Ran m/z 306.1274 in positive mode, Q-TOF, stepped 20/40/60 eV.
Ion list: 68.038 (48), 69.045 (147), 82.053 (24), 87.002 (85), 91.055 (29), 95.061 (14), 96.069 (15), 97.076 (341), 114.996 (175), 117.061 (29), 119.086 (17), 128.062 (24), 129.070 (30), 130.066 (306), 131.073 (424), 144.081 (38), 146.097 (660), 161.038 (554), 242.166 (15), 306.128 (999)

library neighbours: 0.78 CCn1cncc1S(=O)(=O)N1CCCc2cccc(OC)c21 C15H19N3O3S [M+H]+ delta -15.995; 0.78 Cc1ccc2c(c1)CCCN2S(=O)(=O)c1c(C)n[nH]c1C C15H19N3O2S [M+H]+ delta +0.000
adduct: [M+H]+
formula: C15H19N3O2S
fragments: 161.038 C5H9N2O2S+, 146.097 C10H12N+, 131.073 C9H9N+, 130.066 C9H8N+, 97.076 C5H9N2+
smiles: c1(S(=O)(=O)N2CCCc3ccc(C)cc32)cncn1CC
